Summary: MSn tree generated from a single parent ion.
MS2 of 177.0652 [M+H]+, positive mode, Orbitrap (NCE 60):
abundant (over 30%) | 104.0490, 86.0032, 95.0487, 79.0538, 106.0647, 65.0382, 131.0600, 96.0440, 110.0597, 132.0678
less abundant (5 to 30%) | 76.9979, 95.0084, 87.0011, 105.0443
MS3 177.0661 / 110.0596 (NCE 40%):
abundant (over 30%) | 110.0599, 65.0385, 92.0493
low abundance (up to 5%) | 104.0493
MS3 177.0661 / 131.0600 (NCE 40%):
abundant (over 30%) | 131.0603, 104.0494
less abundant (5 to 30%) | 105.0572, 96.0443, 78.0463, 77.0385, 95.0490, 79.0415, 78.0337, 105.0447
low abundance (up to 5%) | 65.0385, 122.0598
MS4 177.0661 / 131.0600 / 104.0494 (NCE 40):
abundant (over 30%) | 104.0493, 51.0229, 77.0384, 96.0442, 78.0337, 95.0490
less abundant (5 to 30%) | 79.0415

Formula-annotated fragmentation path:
C9H9N2O2+, minus CH2O2 gives C8H7N2+, minus CHN gives C7H6N+
Proposed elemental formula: C9H8N2O2
Proposed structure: Cc1cccn2ncc(C(=O)O)c12
